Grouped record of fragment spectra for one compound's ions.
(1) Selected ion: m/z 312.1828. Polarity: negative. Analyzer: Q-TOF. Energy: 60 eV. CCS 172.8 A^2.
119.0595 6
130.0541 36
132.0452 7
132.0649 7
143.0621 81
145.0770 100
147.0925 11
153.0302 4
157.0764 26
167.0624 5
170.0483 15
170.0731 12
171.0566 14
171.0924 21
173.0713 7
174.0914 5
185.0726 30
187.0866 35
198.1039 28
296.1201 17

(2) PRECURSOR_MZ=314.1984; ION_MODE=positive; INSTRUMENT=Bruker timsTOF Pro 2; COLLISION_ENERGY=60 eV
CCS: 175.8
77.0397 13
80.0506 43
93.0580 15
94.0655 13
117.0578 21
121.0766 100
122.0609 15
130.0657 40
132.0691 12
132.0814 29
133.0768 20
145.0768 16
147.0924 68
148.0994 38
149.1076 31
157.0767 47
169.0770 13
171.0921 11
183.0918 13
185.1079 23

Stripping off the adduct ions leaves 313.1901 from 312.1828 as [M-H]-; 313.1911 from 314.1984 as [M+H]+.
Which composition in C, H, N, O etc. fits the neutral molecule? C17H23N5O
Key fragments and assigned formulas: from the [M+H]+ precursor, 157.0767 C10H9N2+, 148.0994 C9H12N2+, 147.0924 C9H11N2+, 130.0657 C9H8N+, 121.0766 C7H9N2+
Structure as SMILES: CC(=O)Nc1cccc2c1CCCN2Cc1cn(C(C)C)nn1
